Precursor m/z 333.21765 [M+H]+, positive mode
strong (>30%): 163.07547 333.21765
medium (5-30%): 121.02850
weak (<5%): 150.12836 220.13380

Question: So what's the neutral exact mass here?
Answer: 332.2100
Question: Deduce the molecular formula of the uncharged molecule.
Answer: C19H28N2O3
Question: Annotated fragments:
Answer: 220.13380 C13H18NO2+, 163.07547 C10H11O2+, 121.02850 C7H5O2+
Question: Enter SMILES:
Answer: CC(C)Oc1ccc(C(=O)N2CCCN(C3CCOC3)CC2)cc1
Question: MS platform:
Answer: Orbitrap ID-X
Question: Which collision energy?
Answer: NCE 20%
